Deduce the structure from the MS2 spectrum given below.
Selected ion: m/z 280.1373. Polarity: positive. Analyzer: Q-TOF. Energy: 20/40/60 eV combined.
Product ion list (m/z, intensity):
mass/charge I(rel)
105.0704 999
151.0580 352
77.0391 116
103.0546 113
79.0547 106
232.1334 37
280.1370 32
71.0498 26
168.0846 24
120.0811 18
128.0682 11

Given [M+H]+, one obtains M = 280.1373 - 1.0073 = 279.1300 Da.
10 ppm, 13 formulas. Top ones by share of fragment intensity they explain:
C13H15F2N5 +1.7 ppm, 76%
C15H21NO2S +2.6 ppm, 99%
C8H18FN7OS +8.1 ppm, 94%
Most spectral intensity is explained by C15H21NO2S; it sits at +2.6 ppm with RDBE 6.
Candidate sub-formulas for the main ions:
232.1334 C14H18NO2+, loss of methanethiol (CH4S)
151.0580 C9H11S+, loss of C6H11NO2
105.0704 C8H9+, loss of C7H13NO2S
103.0546 C8H7+, loss of C7H15NO2S
79.0547 C6H7+, loss of C9H15NO2S
77.0391 C6H5+, loss of C9H17NO2S; phenyl
Here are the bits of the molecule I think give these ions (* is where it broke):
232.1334 *Cc1cccc(CNC(=O)CC2CCCO2)c1
151.0580 *Cc1cccc(CSC)c1
105.0704 *Cc1cccc(C*)c1
103.0546 *Cc1cccc(C*)c1
Structure: CSCc1cccc(CNC(=O)CC2CCCO2)c1 (C15H21NO2S).
